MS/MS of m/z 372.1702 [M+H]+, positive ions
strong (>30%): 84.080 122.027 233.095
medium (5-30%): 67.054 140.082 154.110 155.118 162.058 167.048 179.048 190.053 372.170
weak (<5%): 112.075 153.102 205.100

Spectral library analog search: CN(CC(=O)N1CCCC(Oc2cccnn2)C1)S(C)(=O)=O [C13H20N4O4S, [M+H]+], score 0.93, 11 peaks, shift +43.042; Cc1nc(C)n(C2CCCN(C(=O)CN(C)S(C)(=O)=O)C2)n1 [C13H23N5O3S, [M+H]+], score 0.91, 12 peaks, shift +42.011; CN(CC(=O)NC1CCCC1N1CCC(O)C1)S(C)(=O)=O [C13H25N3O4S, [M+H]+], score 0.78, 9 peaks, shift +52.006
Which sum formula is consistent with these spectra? C15H25N5O4S
Elemental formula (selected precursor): C15H26N5O4S+
Translate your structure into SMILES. CN(C)c1nccnc1OC1CCCN(C(=O)CN(C)S(C)(=O)=O)C1
MS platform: Orbitrap ID-X
Which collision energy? NCE 30%
